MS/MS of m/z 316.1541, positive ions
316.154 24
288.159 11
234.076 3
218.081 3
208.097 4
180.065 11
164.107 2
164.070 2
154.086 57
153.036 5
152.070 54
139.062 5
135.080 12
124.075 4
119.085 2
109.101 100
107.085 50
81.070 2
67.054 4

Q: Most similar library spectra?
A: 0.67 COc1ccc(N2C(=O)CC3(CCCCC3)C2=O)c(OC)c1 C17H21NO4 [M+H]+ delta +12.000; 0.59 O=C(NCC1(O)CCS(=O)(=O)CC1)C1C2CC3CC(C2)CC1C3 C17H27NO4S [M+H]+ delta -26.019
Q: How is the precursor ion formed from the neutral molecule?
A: [M+H]+
Q: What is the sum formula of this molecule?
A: C18H21NO4
Q: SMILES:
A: COc1ccc(N2C(=O)C3CC(C)=C(C)CC3C2=O)c(OC)c1
Q: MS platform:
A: Orbitrap ID-X
Q: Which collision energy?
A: NCE 30%
